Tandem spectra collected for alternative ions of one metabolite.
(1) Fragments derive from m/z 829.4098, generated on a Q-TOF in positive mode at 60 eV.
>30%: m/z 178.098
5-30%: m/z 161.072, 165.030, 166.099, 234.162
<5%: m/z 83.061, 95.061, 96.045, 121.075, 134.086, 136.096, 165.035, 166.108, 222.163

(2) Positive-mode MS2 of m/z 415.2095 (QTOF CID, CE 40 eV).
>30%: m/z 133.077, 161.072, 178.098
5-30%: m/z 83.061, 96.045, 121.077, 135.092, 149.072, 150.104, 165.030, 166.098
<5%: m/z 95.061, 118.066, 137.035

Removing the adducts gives 414.2013 from 829.4098 as [2M+H]+, 414.2022 from 415.2095 as [M+H]+.
{"formula": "C20H26N6O4", "fragments": "from the [2M+H]+ precursor, 234.162 C13H20N3O+, 178.098 C9H12N3O+, 166.099 C8H12N3O+, 165.030 C7H5N2O3+, 161.072 C9H9N2O+", "smiles": "Cc1ncc([N+](=O)[O-])cc1C(=O)NCC1CC(=O)N(C(C)(C)C)C1c1cnn(C)c1"}
